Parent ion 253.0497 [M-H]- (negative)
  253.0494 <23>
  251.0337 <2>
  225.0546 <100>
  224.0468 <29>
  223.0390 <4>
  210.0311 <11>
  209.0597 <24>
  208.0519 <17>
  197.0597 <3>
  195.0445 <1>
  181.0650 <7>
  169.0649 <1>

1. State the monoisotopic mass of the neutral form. 254.0579
2. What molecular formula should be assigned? C15H10O4
3. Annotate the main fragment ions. 225.0546 C14H9O3-, 224.0468 C14H8O3-, 209.0597 C14H9O2-
4. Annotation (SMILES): Cc1c(O)cc2c(c1O)C(=O)c1ccccc1C2=O
5. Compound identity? Rubiadin
6. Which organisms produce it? Morinda citrifolia, Rubia tinctorum, Rubia cordifolia and others
7. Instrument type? Orbitrap ID-X
8. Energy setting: NCE 60
